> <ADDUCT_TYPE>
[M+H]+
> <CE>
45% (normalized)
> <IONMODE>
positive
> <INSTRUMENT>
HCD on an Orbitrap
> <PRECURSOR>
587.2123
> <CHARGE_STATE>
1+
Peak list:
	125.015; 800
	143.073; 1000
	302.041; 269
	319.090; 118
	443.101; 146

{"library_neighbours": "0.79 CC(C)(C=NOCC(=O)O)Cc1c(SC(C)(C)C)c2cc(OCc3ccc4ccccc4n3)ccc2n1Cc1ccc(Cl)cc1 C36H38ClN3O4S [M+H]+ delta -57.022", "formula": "C34H35ClN2O3S", "class": "Organoheterocyclic compounds > Quinolines and derivatives", "groups": "carboxylic acid, thioether, benzene ring, pyridine, indole, aryl chloride", "smiles": "CC(C)(C)Sc1c(CC(C)(C)C(=O)O)n(Cc2ccc(Cl)cc2)c2ccc(OCc3ccc4ccccc4n3)cc12", "name": "Quiflapon"}
